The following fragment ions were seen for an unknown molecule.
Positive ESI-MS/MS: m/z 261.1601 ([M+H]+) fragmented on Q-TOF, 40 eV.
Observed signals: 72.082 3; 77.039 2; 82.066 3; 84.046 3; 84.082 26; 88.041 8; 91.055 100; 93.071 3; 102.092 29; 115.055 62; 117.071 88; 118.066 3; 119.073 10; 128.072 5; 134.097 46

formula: C15H20N2O2
name: 3-cyclopropyl-3-(2-hydroxyethyl)-1-(2-phenylcyclopropyl)urea
smiles: O=C(NC1CC1c1ccccc1)N(CCO)C1CC1
